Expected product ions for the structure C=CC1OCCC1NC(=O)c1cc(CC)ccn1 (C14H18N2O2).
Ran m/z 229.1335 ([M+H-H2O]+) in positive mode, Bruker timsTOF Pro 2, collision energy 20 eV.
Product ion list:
peak 106.0654 100 = C7H8N+, peak 229.1341 75 = C14H17N2O+, peak 134.0605 24 = C8H8NO+, peak 133.0765 6 = C8H9N2+, peak 217.1335 5 = C13H17N2O+, peak 211.1258 5
CCS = 152.5
